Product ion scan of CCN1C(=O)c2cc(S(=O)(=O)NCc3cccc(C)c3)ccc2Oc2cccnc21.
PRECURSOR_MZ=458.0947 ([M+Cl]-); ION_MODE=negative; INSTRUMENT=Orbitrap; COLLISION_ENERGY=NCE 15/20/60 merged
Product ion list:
strong (>30%): 422.1193 [C22H20N3O4S-] 239.0820 [C14H11N2O2-] 64.9696 [HO2S-]
